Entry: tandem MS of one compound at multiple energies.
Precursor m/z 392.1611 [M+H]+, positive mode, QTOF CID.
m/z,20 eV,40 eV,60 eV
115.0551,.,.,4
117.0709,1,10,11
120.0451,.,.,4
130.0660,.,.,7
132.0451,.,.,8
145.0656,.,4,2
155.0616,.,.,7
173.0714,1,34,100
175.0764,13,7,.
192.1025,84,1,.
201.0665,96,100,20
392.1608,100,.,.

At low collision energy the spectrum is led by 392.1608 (C22H22N3O4+); at high energy, 173.0714 (C10H9N2O+) takes over.
Main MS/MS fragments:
201.0665 C11H9N2O2+, 192.1025 C11H14NO2+, 175.0764 C11H11O2+, 173.0714 C10H9N2O+, 117.0709 C9H9+
Top-ranked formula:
C22H21N3O4
Propose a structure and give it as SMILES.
O=C(CCc1nc2ccccc2c(=O)[nH]1)N1CCCC1c1ccc2c(c1)OCO2
Name:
2-{3-[2-(1,3-dioxaindan-5-yl)pyrrolidin-1-yl]-3-oxopropyl}-3,4-dihydroquinazolin-4-one
